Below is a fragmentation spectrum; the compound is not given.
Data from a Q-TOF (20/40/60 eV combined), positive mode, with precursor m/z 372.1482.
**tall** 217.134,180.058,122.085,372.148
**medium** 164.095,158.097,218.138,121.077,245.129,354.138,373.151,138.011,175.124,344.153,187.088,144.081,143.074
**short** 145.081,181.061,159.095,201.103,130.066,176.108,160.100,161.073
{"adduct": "[M+H]+", "neutral_mass": "371.1401", "fragments": "354.138 C20H21ClN3O+, 245.129 C14H17N2O2+, 217.134 C13H17N2O+, 180.058 C10H11ClN+, 158.097 C11H12N+, 138.011 C7H5ClN+, 122.085 C7H10N2+, 121.077 C7H9N2+", "formula": "C20H22ClN3O2", "rdbe": "11", "smiles": "CC(=O)Nc1ccc(NC2CCCN(c3ccccc3Cl)C2=O)cc1C"}
